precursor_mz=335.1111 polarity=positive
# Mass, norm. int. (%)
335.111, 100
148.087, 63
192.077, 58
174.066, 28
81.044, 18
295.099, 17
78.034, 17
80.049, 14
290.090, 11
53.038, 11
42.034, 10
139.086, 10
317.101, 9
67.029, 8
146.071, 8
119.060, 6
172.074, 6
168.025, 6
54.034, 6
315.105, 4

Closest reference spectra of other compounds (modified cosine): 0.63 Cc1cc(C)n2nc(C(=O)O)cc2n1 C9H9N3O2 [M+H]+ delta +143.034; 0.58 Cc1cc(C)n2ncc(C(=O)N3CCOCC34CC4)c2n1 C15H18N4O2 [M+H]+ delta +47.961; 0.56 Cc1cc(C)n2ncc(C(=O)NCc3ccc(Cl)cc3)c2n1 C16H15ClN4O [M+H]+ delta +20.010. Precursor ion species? [M+H]+. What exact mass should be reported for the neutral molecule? 334.1041. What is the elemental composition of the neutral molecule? C16H13F3N4O. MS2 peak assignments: 317.101 C16H12F3N4+, 315.105 C16H13F2N4O+, 295.099 C16H12FN4O+, 174.066 C9H8N3O+, 172.074 C9H8N4+, 168.025 C8H4F2NO+, 148.087 C8H10N3+, 146.071 C8H8N3+. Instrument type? Orbitrap ID-X, MSn scans merged into one pseudo-MS2. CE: merged NCE 20/40/45/60.
